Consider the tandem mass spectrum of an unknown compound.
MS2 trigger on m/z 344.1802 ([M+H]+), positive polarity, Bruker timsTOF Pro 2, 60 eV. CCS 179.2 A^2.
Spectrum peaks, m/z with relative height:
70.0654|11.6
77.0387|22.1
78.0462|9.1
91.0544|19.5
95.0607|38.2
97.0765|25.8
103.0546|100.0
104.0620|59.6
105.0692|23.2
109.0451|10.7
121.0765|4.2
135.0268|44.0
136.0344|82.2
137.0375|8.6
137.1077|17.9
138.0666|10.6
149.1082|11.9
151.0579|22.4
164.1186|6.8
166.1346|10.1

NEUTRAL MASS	343.1718
PRECURSOR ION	C19H26N3OS+
FRAGMENTS	136.0344 C8H8S+; 135.0268 C8H7S+; 104.0620 C8H8+; 103.0546 C8H7+; 95.0607 C5H7N2+
DIAGNOSTIC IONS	91.0544 = benzyl/tropylium, 77.0387 = phenyl
FORMULA	C19H25N3OS
RDBE	9
GROUPS	amide; thioether; benzene ring; piperidine; pyrazole
SMILES	c1ccccc1C(CSC)C(=O)N1CCCC(c2cc(C)[nH]n2)C1
NAME	1-[3-(5-methyl-1H-pyrazol-3-yl)piperidin-1-yl]-3-(methylsulfanyl)-2-phenylpropan-1-one
